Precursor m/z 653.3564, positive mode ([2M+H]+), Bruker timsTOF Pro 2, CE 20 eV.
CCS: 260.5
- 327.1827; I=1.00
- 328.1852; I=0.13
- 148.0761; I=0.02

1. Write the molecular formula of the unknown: C18H22N4O2
2. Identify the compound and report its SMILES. O=C(Nc1cnn(C2CCCC2)c1)C1NCCOc2ccccc21
